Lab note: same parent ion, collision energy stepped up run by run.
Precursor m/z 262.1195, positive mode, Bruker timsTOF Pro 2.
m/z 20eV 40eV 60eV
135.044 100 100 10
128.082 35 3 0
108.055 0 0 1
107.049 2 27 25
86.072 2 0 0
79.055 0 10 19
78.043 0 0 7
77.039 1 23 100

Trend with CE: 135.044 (C8H7O2+) dominant early, 77.039 (C6H5+) dominant late.
Adduct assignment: [M+H]+
Key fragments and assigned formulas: 135.044 C8H7O2+, 128.082 C5H10N3O+, 107.049 C7H7O+, 79.055 C6H7+, 77.039 C6H5+
Assigned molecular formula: C13H15N3O3
2D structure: Cc1ccc(O)c(C(=O)N(C)Cc2noc(C)n2)c1
